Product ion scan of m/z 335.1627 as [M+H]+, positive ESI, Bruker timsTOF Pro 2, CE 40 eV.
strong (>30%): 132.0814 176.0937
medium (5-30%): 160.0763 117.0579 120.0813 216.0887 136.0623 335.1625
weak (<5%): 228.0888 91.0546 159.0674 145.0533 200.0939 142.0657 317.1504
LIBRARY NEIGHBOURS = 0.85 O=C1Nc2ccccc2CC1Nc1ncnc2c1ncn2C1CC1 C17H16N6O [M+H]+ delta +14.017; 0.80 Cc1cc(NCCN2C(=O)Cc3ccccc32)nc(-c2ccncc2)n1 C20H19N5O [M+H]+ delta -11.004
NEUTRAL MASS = 334.1542
FORMULA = C18H18N6O
FRAGMENTS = 176.0937 C8H10N5+, 160.0763 C10H10NO+, 132.0814 C9H10N+, 120.0813 C8H10N+, 117.0579 C8H7N+
SMILES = CN1C(=O)C(Nc2ncnc3c2ncn3C2CC2)Cc2ccccc21
